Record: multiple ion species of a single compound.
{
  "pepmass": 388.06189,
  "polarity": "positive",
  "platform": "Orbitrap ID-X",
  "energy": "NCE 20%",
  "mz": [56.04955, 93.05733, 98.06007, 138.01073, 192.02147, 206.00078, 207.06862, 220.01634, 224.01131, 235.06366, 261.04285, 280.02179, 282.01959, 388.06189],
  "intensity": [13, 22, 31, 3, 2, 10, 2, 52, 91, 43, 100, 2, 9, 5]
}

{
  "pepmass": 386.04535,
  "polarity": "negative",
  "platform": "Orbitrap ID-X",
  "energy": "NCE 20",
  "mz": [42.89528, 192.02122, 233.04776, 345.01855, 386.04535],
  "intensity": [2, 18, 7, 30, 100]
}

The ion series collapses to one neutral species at 387.0546 from 388.06189 as [M+H]+, 387.0526 from 386.04535 as [M-H]-.
formula: C19H15Cl2N3O2
fragments: from the [M-H]- precursor, 233.04776 C12H10ClN2O-
name: CCMI
smiles: Cc1cc(C(=CNc2ccc(Cl)cc2)C(=O)Nc2ccc(Cl)cc2)on1
